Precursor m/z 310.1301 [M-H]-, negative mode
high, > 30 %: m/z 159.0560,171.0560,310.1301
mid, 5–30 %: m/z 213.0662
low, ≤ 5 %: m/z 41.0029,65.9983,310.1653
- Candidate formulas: C16H25NOS2 (-1.2 ppm), C11H17F4N5O (+1.5 ppm), C16H17N5O2 (-2.7 ppm); 14 CHNOPSFCl formulas within 5 ppm
- Anyone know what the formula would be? C16H17N5O2
- Assign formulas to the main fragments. 213.0662 C12H9N2O2-; 171.0560 C10H7N2O-; 159.0560 C9H7N2O-; 41.0029 C2HO-
- Inferred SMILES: Cn1cc(NC(=O)CCCc2nc(=O)c3ccccc3[nH]2)cn1
- MS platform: Orbitrap ID-X
- Collision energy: merged NCE 20/45/60
